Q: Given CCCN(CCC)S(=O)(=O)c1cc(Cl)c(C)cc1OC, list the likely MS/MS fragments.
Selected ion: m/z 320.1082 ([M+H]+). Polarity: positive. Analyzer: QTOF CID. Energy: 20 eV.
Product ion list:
**Faint, below 5%** 91.054 [C7H7+] 125.016 [C7H6Cl+] 236.015 [C8H11ClNO3S+]
**Moderate, 5-30%** 72.081 [C4H10N+] 127.031 [C7H8Cl+] 155.027 [C8H8ClO+] 171.021
**Intense, above 30% of base peak** 100.112 [C6H14N+] 218.988 [C8H8ClO3S+] 278.062 [C11H17ClNO3S+] 320.108 [C14H23ClNO3S+]
Ion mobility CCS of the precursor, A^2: 167.0
